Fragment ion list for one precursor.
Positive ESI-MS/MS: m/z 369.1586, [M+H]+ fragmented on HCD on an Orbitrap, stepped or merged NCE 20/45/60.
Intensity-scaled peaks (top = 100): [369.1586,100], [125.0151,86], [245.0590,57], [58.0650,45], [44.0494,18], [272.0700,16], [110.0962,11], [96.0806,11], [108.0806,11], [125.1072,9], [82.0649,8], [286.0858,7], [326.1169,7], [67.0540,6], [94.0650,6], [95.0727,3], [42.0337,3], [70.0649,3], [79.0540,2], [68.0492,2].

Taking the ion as [M+H]+, the neutral mass is 369.1586 - 1.0073 = 368.1513 Da.
Formula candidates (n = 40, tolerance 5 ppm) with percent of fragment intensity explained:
C19H20F4N2O +0.4 ppm, 100%
C19H21ClN6 -0.8 ppm, 100%
C17H17FN8O +1.1 ppm, 100%
C14H18F2N8O2 -2.1 ppm, 100%
Result: C19H21ClN6 (-0.8 ppm, RDBE 12). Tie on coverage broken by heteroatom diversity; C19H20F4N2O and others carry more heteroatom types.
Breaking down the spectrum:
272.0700 C13H11ClN5+, loss of C6H11N
245.0590 C12H10ClN4+, loss of C7H12N2
125.0151 C7H6Cl+, loss of C12H16N6; chlorobenzyl
58.0650 C3H8N+, loss of C16H14ClN5
44.0494 C2H6N+, loss of C17H16ClN5
Substructures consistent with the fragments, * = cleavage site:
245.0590 *c1ncnc2c1cnn2Cc1cccc(Cl)c1
125.0151 *Cc1cccc(Cl)c1
58.0650 *CN(C)C*
All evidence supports C19H21ClN6 with the connectivity CN1CC2CN(c3ncnc4c3cnn4Cc3cccc(Cl)c3)CC2C1.
